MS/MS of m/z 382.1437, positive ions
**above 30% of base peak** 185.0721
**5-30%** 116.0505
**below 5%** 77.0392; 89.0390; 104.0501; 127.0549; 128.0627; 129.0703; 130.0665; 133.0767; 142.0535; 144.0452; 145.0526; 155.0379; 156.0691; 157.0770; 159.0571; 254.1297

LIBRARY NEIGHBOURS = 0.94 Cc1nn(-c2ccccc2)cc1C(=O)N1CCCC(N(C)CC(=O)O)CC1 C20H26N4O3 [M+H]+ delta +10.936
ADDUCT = [M+H]+
CANDIDATE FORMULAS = C12H26F3N3O3S2 (-0.9 ppm), C20H20ClN5O (+2.1 ppm), C16H25ClFNO6 (+2.6 ppm); 109 CHNOPSFCl formulas within 10 ppm
FORMULA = C20H20ClN5O
FRAGMENTS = 254.1297 C15H16N3O+; 130.0665 C9H8N+; 116.0505 C8H6N+
DIAGNOSTIC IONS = 77.0392 = phenyl
SMILES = Cc1nn(-c2ccccc2)cc1C(=O)N1CCN(c2ccncc2Cl)CC1
INSTRUMENT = Bruker timsTOF Pro 2
COLLISION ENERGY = 60 eV
CCS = 197.9
